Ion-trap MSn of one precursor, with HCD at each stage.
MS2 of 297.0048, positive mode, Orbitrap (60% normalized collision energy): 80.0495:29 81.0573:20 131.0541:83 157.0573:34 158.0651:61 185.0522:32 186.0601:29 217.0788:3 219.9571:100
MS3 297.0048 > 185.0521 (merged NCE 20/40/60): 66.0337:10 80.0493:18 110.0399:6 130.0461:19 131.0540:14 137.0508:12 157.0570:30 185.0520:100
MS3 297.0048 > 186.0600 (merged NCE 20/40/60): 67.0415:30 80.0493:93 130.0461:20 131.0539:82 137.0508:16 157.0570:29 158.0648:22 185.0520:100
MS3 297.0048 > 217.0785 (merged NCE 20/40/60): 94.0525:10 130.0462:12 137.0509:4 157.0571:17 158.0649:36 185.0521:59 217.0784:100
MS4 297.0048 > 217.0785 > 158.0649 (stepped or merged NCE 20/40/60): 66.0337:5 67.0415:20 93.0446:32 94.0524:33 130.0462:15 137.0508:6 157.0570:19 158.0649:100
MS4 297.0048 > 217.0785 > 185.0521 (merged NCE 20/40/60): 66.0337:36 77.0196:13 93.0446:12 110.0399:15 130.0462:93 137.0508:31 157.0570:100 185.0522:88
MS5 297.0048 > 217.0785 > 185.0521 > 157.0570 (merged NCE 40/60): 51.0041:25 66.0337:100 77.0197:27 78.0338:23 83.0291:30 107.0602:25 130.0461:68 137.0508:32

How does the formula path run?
C9H12BrF2N2O2+ -(CH5BrO)-> C8H7F2N2O+
C9H12BrF2N2O2+ -(CH4BrO)-> C8H8F2N2O+
C9H12BrF2N2O2+ -(BrH)-> C9H11F2N2O2+ -(C2H3O2)-> C7H8F2N2+
C9H12BrF2N2O2+ -(BrH)-> C9H11F2N2O2+ -(CH4O)-> C8H7F2N2O+ -(CO)-> C7H7F2N2+
{"adduct": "[M+H]+", "formula": "C9H11BrF2N2O2", "smiles": "COC(=O)c1cc(Br)cn1CC(F)(F)CN"}
